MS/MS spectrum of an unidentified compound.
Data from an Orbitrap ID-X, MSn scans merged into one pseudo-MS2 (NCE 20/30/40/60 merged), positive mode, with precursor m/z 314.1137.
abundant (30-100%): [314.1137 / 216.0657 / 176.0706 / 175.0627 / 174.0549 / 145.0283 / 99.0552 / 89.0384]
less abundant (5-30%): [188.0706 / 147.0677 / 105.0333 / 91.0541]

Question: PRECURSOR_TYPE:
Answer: [M+H]+
Question: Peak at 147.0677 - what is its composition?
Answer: C9H9NO+
Question: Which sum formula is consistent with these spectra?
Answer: C16H15N3O4
Question: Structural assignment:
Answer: Cc1cc(NC(=O)COc2cccc3c(=O)n(C)ccc23)no1
